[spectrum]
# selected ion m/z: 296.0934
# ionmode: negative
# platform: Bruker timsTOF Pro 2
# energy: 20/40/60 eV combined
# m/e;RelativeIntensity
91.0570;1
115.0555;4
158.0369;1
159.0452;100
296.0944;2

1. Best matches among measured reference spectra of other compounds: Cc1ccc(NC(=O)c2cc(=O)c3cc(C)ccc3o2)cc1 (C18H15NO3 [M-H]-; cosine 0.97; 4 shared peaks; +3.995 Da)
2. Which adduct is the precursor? [M-H]-
3. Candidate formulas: C17H15NO4 (+1.9 ppm), C14H16FNO5 (-1.9 ppm), C8H20N5O3PS (-6.0 ppm), C9H20ClN5O2S (-6.6 ppm); 38 CHNOPSFCl formulas within 10 ppm
4. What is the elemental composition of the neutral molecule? C17H15NO4
5. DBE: 11
6. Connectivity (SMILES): Cc1ccc2oc(C(=O)NC(C)c3ccco3)cc(=O)c2c1
